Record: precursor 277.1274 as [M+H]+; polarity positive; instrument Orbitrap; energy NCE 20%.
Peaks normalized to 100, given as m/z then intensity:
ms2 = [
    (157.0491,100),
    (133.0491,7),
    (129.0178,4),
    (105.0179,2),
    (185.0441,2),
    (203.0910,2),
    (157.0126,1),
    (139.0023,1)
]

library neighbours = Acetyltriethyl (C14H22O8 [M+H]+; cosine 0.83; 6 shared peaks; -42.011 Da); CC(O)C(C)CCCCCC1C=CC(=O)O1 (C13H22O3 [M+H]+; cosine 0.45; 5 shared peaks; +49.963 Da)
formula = C12H20O7
class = Carboxylic acids and derivatives / Tricarboxylic acids and derivatives
groups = ester, alcohol
smiles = CCOC(=O)CC(O)(CC(=O)OCC)C(=O)OCC
name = Triethyl
